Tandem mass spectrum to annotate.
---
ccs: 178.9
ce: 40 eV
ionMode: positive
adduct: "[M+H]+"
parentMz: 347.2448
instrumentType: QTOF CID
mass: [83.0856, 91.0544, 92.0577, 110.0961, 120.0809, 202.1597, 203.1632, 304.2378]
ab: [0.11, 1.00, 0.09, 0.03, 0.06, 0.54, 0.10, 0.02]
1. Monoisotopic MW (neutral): 346.2369
2. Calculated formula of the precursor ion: C19H31N4O2+
3. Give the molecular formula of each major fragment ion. 202.1597 C14H20N+, 91.0544 C7H7+, 83.0856 C6H11+
4. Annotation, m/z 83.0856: C6H11+
5. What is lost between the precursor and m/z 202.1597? C5H11N3O2
6. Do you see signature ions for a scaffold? 91.0544 = benzyl/tropylium
7. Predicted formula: C19H30N4O2
8. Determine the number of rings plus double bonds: 7
9. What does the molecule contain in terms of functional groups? amide, tertiary amine, urea, benzene ring, piperidine
10. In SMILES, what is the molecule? CC(NC(N)=O)C(=O)N(C)C1C(C)CN(Cc2ccccc2)CC1C
